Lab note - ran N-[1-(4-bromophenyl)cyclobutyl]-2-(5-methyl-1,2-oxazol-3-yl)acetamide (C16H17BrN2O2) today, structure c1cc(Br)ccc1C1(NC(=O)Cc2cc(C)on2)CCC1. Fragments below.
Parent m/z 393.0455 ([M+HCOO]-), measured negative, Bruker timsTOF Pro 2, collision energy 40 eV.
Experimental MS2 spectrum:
# DOMINANT
138.044 [C6H6N2O2-]
# INTERMEDIATE
249.985 [C11H9BrNO-]	96.045 [C5H6NO-]
